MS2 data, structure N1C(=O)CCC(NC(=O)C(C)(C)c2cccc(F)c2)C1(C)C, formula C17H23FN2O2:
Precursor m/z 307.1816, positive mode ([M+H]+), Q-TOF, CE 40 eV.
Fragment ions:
strong (>30%): 137.0765 109.0452 126.0918
medium (5-30%): 125.1076 84.0810
weak (<5%): 83.0859 98.0963 143.1184
Collision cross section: 173.0
